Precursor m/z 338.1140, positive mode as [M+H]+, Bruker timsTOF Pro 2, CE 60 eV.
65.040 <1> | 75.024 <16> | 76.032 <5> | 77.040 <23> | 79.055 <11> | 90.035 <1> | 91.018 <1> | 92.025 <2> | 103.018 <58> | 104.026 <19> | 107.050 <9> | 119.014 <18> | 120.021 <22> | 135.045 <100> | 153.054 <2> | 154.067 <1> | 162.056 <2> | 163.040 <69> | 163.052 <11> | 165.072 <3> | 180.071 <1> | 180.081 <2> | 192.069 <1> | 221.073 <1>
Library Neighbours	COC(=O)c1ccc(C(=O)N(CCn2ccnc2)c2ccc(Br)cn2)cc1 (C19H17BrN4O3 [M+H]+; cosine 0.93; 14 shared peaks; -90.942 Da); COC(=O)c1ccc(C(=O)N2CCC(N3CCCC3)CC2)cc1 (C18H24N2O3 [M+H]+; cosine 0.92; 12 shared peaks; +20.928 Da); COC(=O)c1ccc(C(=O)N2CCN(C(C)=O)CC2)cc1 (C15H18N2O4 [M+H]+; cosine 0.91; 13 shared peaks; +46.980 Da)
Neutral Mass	337.1063
Candidate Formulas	C18H15N3O4 (+1.4 ppm), C19H11N7 (-2.6 ppm), C13H24ClN3OS2 (+5.3 ppm); 69 CHNOPSFCl formulas within 10 ppm
Formula	C18H15N3O4
Fragments	163.040 C9H7O3+; 135.045 C8H7O2+; 119.014 C7H3O2+; 107.050 C7H7O+; 103.018 C7H3O+; 79.055 C6H7+; 77.040 C6H5+; 75.024 C6H3+
Rdbe	13
Smiles	c1(NC(=O)c2ccc(C(=O)OC)cc2)ccc(-c2nnco2)cc1C
